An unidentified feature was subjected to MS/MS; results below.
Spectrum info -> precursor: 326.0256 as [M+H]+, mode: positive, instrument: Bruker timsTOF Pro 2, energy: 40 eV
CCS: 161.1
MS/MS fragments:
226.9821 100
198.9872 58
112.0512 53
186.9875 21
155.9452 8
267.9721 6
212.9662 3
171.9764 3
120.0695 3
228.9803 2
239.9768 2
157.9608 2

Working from [M+H]+: M = 326.0256 - 1.0073 = 325.0183 Da.
Allowing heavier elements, C11H12BrN5O2 fits at +2.7 ppm (RDBE 8).
Diagnostic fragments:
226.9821 C8H8BrN2O+, loss of C3H5N3O
212.9662 C7H6BrN2O+, loss of C4H7N3O
198.9872 C7H8BrN2+, loss of C4H5N3O2
186.9875 C6H8BrN2+, loss of C5H5N3O2
155.9452 C5H3BrN+, loss of C6H10N4O2
112.0512 C4H6N3O+, loss of C7H7BrN2O
Annotated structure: N-(4-bromopyridin-2-yl)-N-methyl-2-(4-methyl-5-oxo-4,5-dihydro-1H-1,2,4-triazol-1-yl)acetamide (C11H12BrN5O2), c1(Br)ccnc(N(C)C(=O)Cn2ncn(C)c2=O)c1
